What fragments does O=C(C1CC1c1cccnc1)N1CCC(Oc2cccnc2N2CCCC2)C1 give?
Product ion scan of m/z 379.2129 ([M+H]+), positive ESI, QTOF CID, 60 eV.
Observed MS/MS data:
70.066 6 (C4H8N+)
82.030 23 (C4H4NO+)
91.055 24 (C7H7+)
94.029 4 (C5H4NO+)
111.056 14
117.058 25 (C8H7N+)
118.066 53 (C8H8N+)
121.040 4 (C6H5N2O+)
122.060 3 (C7H8NO+)
123.056 100 (C6H7N2O+)
128.051 3 (C9H6N+)
135.056 6 (C7H7N2O+)
137.072 4 (C7H9N2O+)
146.061 30 (C9H8NO+)
163.087 62 (C9H11N2O+)
165.103 77 (C9H13N2O+)
